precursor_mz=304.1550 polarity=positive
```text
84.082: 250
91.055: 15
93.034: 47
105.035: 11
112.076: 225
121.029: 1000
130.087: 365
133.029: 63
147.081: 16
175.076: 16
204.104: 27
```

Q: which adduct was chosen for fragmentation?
[M+H]+
Which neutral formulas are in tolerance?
C17H21NO4 (+2.2 ppm), C15H18FN5O (-6.0 ppm), C14H25NO4S (-8.9 ppm); 23 CHNOPSFCl formulas within 10 ppm
Molecular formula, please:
C17H21NO4
Product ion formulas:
133.029 C8H5O2+, 130.087 C6H12NO2+, 121.029 C7H5O2+, 112.076 C6H10NO+, 93.034 C6H5O+, 84.082 C5H10N+
Does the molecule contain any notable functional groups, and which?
carboxylic acid; amide; benzene ring; pyrrolidine
What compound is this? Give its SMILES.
CC1(C(=O)O)CCN(C(=O)c2ccccc2OCC2CC2)C1
MS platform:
Bruker timsTOF Pro 2
CE:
40 eV
CCS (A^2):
171.1
